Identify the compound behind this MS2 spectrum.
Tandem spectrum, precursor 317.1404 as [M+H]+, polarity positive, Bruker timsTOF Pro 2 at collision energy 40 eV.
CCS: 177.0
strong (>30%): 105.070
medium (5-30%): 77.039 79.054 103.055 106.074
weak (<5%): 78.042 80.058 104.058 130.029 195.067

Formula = C19H16N4O
Smiles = N#Cc1cccc(C(=O)Nc2ccnn2CCc2ccccc2)c1
